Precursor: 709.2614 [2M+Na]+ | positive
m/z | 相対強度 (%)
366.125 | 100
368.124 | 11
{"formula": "C18H21N3O2S", "precursor_ion": "C36H42N6NaO4S2+", "rdbe": "10", "instrument": "Bruker timsTOF Pro 2", "collision_energy": "20 eV", "ccs": "269.3"}
